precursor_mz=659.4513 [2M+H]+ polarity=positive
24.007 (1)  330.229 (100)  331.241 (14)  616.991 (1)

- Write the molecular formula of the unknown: C18H27N5O
- Proposed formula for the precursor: C36H55N10O2+
- Compute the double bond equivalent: 8
- Which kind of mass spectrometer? Bruker timsTOF Pro 2
- CE: 20 eV
- CCS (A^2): 271.1
